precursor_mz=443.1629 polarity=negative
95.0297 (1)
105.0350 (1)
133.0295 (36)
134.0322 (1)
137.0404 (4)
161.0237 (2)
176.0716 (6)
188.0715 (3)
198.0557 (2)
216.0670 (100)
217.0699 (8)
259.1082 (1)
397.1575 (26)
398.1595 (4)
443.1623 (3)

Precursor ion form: [M+HCOO]-
Neutral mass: 398.1642
MolecularFormula: C22H23FN2O4
Deduced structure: O=C(NC1CC1)c1cccc(OCC(=O)N2CCOC(c3ccc(F)cc3)C2)c1
Instrument: Bruker timsTOF Pro 2
CE: 20/40/60 eV combined
Collision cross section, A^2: 204.2
